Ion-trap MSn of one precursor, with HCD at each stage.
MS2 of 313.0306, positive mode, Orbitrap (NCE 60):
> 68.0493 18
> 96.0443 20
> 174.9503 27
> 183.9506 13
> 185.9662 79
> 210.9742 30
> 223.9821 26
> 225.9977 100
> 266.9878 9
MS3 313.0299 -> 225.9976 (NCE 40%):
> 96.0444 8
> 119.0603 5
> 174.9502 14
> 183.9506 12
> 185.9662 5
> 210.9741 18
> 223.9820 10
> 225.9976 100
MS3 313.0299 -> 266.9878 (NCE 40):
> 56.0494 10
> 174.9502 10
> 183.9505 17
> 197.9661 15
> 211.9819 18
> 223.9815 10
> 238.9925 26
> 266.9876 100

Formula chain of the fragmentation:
C11H14BrN4O2+ -(C3H5NO2)-> C8H9BrN3+
C11H14BrN4O2+ -(C2H6O)-> C9H8BrN4O+
Precursor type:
[M+H]+
Suggest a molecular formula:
C11H13BrN4O2
Annotated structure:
O=C1OCCN1C1CCN(c2ncc(Br)cn2)C1
